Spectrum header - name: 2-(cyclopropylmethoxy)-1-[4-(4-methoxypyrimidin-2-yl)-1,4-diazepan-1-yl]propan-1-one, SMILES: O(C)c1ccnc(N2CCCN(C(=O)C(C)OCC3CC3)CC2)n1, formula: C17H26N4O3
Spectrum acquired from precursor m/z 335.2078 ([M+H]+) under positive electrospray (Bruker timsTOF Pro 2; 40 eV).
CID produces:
+++, > 30 %: [166.0982 [C8H12N3O+], 152.0825 [C7H10N3O+], 209.1406 [C10H17N4O+], 281.1618 [C13H21N4O3+]]
++, 5–30 %: [207.1252 [C10H15N4O+], 138.0666 [C6H8N3O+], 178.0987 [C9H12N3O+], 130.0867 [C6H12NO2+], 164.0825 [C8H10N3O+], 220.1447, 263.1512 [C13H19N4O2+]]
